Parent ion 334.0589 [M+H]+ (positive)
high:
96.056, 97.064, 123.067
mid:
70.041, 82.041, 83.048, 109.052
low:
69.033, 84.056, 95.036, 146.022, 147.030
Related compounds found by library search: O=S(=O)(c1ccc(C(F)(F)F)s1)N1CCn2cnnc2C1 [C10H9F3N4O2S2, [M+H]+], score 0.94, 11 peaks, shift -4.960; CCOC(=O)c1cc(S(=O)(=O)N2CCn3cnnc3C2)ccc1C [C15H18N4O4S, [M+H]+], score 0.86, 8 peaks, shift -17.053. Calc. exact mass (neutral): 333.0507. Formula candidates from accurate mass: C11H10F3N5O2S (+2.7 ppm), C13H9ClFN7O (-7.5 ppm), C11H16ClN5OS2 (+9.4 ppm); 88 CHNOPSFCl formulas within 10 ppm. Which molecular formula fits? C11H10F3N5O2S. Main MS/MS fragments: 123.067 C5H7N4+; 70.041 C2H4N3+. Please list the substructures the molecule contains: sulfonamide; pyridine; trifluoromethyl. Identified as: 5-{5H,6H,7H,8H-[1,2,4]triazolo[4,3-a]pyrazine-7-sulfonyl}-2-(trifluoromethyl)pyridine. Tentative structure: O=S(=O)(c1ccc(C(F)(F)F)nc1)N1CCn2cnnc2C1. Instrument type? Bruker timsTOF Pro 2. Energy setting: 60 eV. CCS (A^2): 174.1.
